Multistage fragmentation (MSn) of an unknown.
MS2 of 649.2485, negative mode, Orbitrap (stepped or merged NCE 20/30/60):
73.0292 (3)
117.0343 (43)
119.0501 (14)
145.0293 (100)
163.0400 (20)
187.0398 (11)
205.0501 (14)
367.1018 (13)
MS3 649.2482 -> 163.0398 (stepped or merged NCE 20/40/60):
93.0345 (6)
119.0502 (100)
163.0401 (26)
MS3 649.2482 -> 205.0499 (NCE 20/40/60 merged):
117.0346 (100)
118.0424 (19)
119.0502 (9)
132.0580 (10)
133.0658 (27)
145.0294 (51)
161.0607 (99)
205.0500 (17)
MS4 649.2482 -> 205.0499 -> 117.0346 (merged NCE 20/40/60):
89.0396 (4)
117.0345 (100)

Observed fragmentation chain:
C32H41O14- -(C23H34O11)-> C9H7O3-
C32H41O14- -(C21H32O10)-> C11H9O4- -(C3H4O3)-> C8H5O-
Adduct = [M-H]-
Formula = C32H42O14
Smiles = CC(=O)OCC1(O)CCC2C(COC3OC(CO)C(O)C(O)C3OC(=O)C=Cc3ccc(O)cc3)=COC(OC(=O)CC(C)C)C21
